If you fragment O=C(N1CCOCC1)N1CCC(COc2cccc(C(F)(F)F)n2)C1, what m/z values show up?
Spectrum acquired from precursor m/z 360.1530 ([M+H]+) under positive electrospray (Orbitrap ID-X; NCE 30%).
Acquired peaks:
|m/z (Th)|Abund|Annotation|
|:---|:---|:---|
|110.060|0.523|C6H8NO+|
|114.055|0.537|C5H8NO2+|
|143.081|0.066|C6H11N2O2+|
|197.128|1.000|C10H17N2O2+|
|273.085|0.622|C12H12F3N2O2+|
